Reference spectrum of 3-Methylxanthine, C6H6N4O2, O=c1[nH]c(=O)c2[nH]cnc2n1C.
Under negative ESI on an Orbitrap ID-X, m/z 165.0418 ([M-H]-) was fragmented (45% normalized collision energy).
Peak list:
165.0413	20	C6H5N4O2-
150.0178	42	C5H2N4O2-
122.0355	100
94.0406	42
79.0171	24
67.0297	5
65.9981	17
41.9981	61	CNO-
